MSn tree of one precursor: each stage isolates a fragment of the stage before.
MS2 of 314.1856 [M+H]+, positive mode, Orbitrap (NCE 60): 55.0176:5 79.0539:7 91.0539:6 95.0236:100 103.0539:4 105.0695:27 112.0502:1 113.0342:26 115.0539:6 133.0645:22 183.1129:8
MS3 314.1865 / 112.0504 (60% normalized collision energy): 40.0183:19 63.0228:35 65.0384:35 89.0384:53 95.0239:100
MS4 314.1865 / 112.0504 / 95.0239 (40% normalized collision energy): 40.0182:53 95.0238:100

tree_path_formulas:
C18H24N3O2+, minus C14H18O gives C4H6N3O+, minus H3N gives C4H3N2O+
FORMULA	C18H23N3O2
SMILES	CCC(CC)n1ccc(C(=O)NC2c3ccccc3CC2O)n1
NAME	N-[(1S,2R)-2-hydroxy-2,3-dihydro-1H-inden-1-yl]-1-(pentan-3-yl)-1H-pyrazole-3-carboxamide
